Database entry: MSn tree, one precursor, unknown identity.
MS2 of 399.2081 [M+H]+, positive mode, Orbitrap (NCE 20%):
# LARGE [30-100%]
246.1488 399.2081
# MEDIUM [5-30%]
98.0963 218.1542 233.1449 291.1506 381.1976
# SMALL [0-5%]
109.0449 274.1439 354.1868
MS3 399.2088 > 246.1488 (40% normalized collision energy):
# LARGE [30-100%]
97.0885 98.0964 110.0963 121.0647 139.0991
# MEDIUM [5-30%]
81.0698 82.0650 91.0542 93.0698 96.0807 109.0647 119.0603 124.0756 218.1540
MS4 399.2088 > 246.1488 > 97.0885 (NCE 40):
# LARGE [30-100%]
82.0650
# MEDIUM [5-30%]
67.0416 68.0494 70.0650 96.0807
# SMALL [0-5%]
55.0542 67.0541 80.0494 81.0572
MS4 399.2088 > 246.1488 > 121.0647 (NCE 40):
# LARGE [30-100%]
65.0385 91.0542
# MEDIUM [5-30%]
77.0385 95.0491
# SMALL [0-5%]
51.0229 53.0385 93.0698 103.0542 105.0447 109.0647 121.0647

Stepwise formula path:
C23H28FN2O3+ -(C8H8FNO)-> C15H20NO2+ -(C9H9O2)-> C6H11N+
C23H28FN2O3+ -(C8H8FNO)-> C15H20NO2+ -(C7H11NO)-> C8H9O+
MolecularFormula:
C23H27FN2O3
Q: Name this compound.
N-[(3-FLUOROPHENYL)METHYL]-3-METHYL-1-[2-(3-METHYLPHENOXY)ACETYL]PIPERIDINE-3-CARBOXAMIDE
What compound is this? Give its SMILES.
Cc1cccc(OCC(=O)N2CCCC(C)(C(=O)NCc3cccc(F)c3)C2)c1
